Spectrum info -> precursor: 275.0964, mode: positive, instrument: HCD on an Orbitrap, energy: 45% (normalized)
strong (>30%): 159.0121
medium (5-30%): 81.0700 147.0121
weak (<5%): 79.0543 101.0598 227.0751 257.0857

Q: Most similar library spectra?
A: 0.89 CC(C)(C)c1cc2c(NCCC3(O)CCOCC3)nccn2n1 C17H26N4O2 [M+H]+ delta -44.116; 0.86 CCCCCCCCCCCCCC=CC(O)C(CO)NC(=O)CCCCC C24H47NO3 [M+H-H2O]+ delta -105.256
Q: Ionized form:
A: [M+H]+
Q: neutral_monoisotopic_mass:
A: 274.0884
Q: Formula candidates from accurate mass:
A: C8H17F2N2O4P (-1.0 ppm), C9H17ClF2N2O3 (-1.7 ppm), C12H16ClFN2O2 (+2.5 ppm), C8H9F3N8 (-4.0 ppm); 16 CHNOPSFCl formulas within 5 ppm
Q: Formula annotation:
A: C12H16ClFN2O2
Q: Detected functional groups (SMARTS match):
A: alcohol; pyridine; aryl fluoride; aryl chloride
Q: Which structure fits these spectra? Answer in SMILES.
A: OC1(CCNc2c(F)cncc2Cl)CCOCC1
